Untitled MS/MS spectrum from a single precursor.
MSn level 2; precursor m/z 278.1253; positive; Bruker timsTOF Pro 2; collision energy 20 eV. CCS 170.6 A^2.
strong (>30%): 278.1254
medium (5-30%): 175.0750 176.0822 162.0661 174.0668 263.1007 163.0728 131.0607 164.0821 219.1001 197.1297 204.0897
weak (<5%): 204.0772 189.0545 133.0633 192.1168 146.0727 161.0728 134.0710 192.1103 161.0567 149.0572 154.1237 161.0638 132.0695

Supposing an [M+H]+ ion, M works out to 278.1253 - 1.0073 = 277.1180 Da.
Mass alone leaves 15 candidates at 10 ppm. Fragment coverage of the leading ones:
C12H15N5O3 +1.9 ppm, 98%
C7H16ClN9O +5.0 ppm, 68%
C7H15F4N5O2 +6.6 ppm, 69%
C10H12FN9 -7.0 ppm, 75%
C12H15F4N3 -7.9 ppm, 77%
Since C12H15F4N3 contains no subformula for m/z 263.1007, and C12H15N5O3 yields C11H13N5O3+, the latter is preferred.
Note: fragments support C12H15N5O3 best. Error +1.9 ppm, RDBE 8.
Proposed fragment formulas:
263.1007 C11H13N5O3+, loss of a methyl radical (CH3)
204.0897 C9H10N5O+, loss of C3H6O2 (methyl acetate or propionic acid)
189.0545 C11H9O3+, loss of CH7N5
Each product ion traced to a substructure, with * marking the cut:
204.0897 *CC(=O)Nc1ccc(*)c(-n2cnnn2)c1
Conclusion: 2-ethoxy-N-[4-methoxy-3-(1H-1,2,3,4-tetrazol-1-yl)phenyl]acetamide, C12H15N5O3, COc1ccc(NC(=O)COCC)cc1-n1cnnn1.
